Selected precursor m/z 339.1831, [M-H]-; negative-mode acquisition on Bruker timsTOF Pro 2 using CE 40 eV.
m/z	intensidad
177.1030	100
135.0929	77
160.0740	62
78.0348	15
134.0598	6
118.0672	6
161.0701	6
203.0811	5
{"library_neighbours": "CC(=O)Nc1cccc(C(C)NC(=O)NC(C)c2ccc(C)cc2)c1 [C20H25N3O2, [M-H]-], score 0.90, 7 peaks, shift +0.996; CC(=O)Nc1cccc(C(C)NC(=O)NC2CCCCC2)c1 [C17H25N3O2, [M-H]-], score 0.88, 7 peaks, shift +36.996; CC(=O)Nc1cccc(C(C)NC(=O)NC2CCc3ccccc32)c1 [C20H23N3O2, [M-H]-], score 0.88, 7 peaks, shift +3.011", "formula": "C19H24N4O2", "rdbe": "10", "smiles": "CCC(NC(=O)NC(C)c1cccc(NC(C)=O)c1)c1ccncc1"}
